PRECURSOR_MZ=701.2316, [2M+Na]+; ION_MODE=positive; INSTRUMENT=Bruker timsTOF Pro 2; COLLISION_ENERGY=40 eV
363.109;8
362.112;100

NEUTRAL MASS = 339.1219
FORMULA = C18H17N3O4
FRAGMENTS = 362.112 C18H17N3NaO4+
